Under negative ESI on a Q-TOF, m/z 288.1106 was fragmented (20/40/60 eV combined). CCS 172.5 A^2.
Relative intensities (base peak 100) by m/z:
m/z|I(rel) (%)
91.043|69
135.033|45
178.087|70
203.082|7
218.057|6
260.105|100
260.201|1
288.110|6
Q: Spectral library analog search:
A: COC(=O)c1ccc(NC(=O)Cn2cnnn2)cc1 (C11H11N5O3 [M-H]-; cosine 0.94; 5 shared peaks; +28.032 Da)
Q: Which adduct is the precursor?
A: [M-H]-
Q: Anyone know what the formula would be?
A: C13H15N5O3
Q: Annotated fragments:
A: 178.087 C10H12NO2-; 91.043 C6H5N-
Q: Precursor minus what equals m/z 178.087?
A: C3H2N4O
Q: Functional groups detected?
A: ester; amide; benzene ring
Q: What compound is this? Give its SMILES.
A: CCCOC(=O)c1ccc(NC(=O)Cn2cnnn2)cc1
